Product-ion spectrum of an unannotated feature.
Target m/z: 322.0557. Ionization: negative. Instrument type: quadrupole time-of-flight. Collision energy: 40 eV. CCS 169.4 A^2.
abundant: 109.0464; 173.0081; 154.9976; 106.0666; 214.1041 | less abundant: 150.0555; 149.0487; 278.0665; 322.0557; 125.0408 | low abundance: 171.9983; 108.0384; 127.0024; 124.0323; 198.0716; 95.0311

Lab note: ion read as [M-H]-, so M = 322.0557 + 1.0073 = 323.0630 Da.
Formula: C15H14FNO4S, +0.7 ppm, RDBE 9 (one of 71 candidates at 10 ppm).
How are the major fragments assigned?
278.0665 C14H13FNO2S-, loss of carbon dioxide (CO2)
173.0081 C7H6FO2S-, loss of C8H7NO2
154.9976 C7H4FOS-, loss of C8H9NO3
150.0555 C8H8NO2-, loss of C7H5FO2S
149.0487 C8H7NO2-, loss of C7H6FO2S
109.0464 C7H6F-, loss of C8H7NO4S
106.0666 C7H8N-, loss of C8H5FO4S
Assign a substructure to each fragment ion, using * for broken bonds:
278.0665 *c1ccc(NS(=O)(=O)c2cc(F)ccc2C)c(C)c1
173.0081 *S(=O)(=O)c1cc(F)ccc1C
150.0555 *Nc1ccc(C(=O)O)cc1C
149.0487 *Nc1ccc(C(=O)O)cc1C
These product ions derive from O=C(O)c1ccc(NS(=O)(=O)c2cc(F)ccc2C)c(C)c1, molecular formula C15H14FNO4S.
